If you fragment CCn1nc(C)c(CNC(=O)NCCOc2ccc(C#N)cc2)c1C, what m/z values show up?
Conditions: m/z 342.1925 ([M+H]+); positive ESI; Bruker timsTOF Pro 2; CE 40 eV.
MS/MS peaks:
[137.1077,100]
[180.1137,45]
[109.0763,36]
[125.1077,24]
[97.0762,5]
[152.0822,4]
[152.1195,2]
CCS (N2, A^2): 170.5
